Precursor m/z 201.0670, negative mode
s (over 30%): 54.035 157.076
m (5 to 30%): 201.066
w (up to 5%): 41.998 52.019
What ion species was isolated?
[M-H]-
Possible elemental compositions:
C11H10N2O2 (+0.2 ppm), C8H14ClF3 (+3.3 ppm), C6H13F3N2S (-4.3 ppm), C6H11ClN6 (+4.5 ppm)
What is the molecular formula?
C11H10N2O2
What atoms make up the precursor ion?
C11H9N2O2-
What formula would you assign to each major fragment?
157.076 C10H9N2-
Structural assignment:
c1cccc(-c2cc(C(=O)O)n(C)n2)c1
Which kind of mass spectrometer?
Orbitrap ID-X, MSn scans merged into one pseudo-MS2
Energy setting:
NCE 15/20/40/60 merged
